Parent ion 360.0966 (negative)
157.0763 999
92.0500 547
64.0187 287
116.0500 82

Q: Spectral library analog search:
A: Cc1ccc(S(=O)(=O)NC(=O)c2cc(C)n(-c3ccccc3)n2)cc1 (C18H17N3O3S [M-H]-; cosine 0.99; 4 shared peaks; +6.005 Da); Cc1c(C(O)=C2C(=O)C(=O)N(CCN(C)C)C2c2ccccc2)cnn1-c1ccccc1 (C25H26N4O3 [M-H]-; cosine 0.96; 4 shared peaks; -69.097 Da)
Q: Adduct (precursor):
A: [M-H]-
Q: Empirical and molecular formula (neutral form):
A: C18H14F3N3O2
Q: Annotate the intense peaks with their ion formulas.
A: 157.0763 C10H9N2-, 92.0500 C6H6N-, 64.0187 C4H2N-
Q: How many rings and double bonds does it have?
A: 12
Q: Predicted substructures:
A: amide; benzene ring; pyrazole; aryl fluoride
Q: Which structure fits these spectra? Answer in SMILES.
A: Cc1cc(C(=O)Nc2ccc(OC(F)F)c(F)c2)nn1-c1ccccc1
Q: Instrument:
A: Orbitrap ID-X
Q: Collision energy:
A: 45% (normalized)
